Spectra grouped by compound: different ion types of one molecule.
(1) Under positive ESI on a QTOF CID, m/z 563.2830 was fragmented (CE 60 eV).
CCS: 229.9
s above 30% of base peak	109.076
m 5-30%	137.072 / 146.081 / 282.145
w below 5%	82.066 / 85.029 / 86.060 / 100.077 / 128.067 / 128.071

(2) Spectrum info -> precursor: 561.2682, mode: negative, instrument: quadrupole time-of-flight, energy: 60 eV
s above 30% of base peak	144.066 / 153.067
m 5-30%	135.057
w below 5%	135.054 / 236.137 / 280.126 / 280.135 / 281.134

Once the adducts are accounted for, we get 281.1379 from 563.2830 as [2M+H]+, 281.1377 from 561.2682 as [2M-H]-.
formula	C13H19N3O4
fragments	from the [2M+H]+ precursor, 282.145 C13H20N3O4+, 146.081 C6H12NO3+, 137.072 C7H9N2O+, 128.071 C6H10NO2+, 109.076 C6H9N2+
smiles	Cc1n[nH]c(C)c1CC(=O)N1CCOC(CC(=O)O)C1
name	2-{4-[2-(3,5-dimethyl-1H-pyrazol-4-yl)acetyl]morpholin-2-yl}acetic acid
